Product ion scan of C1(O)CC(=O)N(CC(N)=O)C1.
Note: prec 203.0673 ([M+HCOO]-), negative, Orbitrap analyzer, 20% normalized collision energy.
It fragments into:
mz,intensity,formula
44.9977,100,
139.0506,6,
157.0607,4,
